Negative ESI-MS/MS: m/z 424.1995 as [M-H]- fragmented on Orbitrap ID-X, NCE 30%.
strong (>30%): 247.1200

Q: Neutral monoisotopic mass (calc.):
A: 425.2063
Q: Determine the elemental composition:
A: C22H27N5O4
Q: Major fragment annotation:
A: 247.1200 C12H15N4O2-
Q: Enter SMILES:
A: CCOc1ccc(NC(=O)Cn2c(N3CCOCC3)nc3cc(C)n(C)c3c2=O)cc1
Q: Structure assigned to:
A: 2-[5,6-DIMETHYL-2-(MORPHOLIN-4-YL)-4-OXO-3H,4H,5H-PYRROLO[3,2-D]PYRIMIDIN-3-YL]-N-(4-ETHOXYPHENYL)ACETAMIDE
